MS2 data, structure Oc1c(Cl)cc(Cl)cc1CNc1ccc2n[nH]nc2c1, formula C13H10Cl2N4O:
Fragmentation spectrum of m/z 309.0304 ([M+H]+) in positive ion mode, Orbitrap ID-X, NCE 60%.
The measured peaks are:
[79.041,4]; [80.049,66]; [105.045,8]; [107.060,35]; [112.007,5]; [129.010,14]; [134.059,34]; [135.066,100]; [139.006,13]; [146.976,15]; [174.972,61]
